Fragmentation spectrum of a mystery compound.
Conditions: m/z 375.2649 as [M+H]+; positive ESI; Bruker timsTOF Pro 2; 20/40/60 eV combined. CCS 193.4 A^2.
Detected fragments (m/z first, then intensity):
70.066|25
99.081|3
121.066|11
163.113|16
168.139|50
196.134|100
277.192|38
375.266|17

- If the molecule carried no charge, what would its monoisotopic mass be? 374.2569
- Which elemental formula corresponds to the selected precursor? C22H35N2O3+
- Fragment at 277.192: C16H25N2O2+
- Formula: C22H34N2O3
- Please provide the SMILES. COc1ccc(C(C)(C)CNC(=O)C2CCCN2C(=O)CC(C)(C)C)cc1
